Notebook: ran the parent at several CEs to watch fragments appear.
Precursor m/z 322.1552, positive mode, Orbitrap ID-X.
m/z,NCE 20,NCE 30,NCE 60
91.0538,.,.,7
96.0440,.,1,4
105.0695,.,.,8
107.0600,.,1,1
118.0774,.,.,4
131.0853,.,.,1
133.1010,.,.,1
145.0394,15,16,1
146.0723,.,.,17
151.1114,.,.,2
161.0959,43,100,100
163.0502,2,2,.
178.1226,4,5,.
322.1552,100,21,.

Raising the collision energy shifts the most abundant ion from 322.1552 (C19H20N3O2+) to 161.0959 (C11H13O+).
Question: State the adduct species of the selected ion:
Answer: [M+H]+
Question: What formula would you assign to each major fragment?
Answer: 161.0959 C11H13O+, 145.0394 C8H5N2O+
Question: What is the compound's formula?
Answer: C19H19N3O2
Question: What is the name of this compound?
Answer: 4-TERT-BUTYL-N-[3-(PYRIDIN-2-YL)-1,2-OXAZOL-5-YL]BENZAMIDE
Question: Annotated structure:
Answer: CC(C)(C)c1ccc(C(=O)Nc2cc(-c3ccccn3)no2)cc1
